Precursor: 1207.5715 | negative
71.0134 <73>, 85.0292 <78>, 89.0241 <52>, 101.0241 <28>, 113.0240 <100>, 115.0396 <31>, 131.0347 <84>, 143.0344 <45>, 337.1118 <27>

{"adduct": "[M-H]-", "neutral_mass": "1208.5826", "formula": "C57H92O27", "precursor_ion": "C57H91O27-", "diagnostic_ions": "113.0240 = hexuronic-acid or hexose ring fragment", "class": "Terpene glycosides", "np_class": "Terpenoids > Triterpenoids > Oleanane triterpenoids", "groups": "ester, alcohol, glycoside", "smiles": "C1C=C2C3CC(C)(C)CCC3(C(=O)OC3OCC(O)C(O)C3OC3OC(C)C(OC4OCC(O)C(OC5OCC(O)(CO)C5O)C4O)C(O)C3O)CCC2(C)C2(C)CC(O)C3C(C)(CO)C(OC4OC(CO)C(O)C(O)C4O)C(O)CC3(C)C12", "name": "Butyroside A", "main_family": "Sapotaceae", "instrument": "Orbitrap ID-X", "collision_energy": "45% (normalized)"}
